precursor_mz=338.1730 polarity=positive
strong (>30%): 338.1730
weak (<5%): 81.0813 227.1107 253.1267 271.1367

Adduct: [M+Na]+
Candidate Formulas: C19H25NO3 (+1.1 ppm), C9H23F2N7O3 (+2.3 ppm), C13H26N5O2P (+4.3 ppm); 11 CHNOPSFCl formulas within 5 ppm
Formula: C19H25NO3
Instrument: Orbitrap ID-X
Collision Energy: 20% (normalized)
